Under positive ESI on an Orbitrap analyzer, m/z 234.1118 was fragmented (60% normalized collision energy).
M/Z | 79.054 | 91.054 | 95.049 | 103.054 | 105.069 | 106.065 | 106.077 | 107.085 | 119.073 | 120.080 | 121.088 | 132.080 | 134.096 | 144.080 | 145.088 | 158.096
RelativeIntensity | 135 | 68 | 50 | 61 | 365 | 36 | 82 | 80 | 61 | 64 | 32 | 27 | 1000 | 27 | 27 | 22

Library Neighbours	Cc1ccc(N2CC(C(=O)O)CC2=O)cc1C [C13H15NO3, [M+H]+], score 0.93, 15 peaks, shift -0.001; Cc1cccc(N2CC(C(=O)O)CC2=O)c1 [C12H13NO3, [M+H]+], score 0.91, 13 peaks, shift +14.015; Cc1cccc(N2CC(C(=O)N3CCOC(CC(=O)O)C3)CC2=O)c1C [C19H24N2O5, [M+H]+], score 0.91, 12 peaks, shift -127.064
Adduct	[M+H]+
Neutral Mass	233.1052
Formula	C13H15NO3
Groups	carboxylic acid; lactam; benzene ring
Smiles	Cc1cccc(N2CC(C(=O)O)CC2=O)c1C
